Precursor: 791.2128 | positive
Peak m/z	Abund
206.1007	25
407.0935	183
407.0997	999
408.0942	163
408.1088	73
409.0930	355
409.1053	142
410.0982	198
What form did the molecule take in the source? [2M+Na]+. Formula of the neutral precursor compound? C18H17ClN6O2. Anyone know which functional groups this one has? amide, tertiary amine, benzene ring, piperazine, aryl chloride. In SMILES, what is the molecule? O=C(c1cnccn1)N1CCN(Cc2nc(-c3ccc(Cl)cc3)no2)CC1. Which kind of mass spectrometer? Bruker timsTOF Pro 2. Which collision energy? 20 eV. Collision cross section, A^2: 253.9.
